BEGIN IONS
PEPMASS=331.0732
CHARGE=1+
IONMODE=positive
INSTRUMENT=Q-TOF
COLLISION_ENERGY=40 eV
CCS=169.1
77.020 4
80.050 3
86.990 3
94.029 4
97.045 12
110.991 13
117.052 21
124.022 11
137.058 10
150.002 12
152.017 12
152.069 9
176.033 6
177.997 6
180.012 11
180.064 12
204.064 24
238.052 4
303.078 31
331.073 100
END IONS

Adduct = [M+H]+
Neutral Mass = 330.0650
Formula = C14H13F3N2O2S
Precursor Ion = C14H14F3N2O2S+
Smiles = O=C(c1cnc(-c2ccco2)s1)N1CCCC(C(F)(F)F)C1
Name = 1-[2-(furan-2-yl)-1,3-thiazole-5-carbonyl]-3-(trifluoromethyl)piperidine
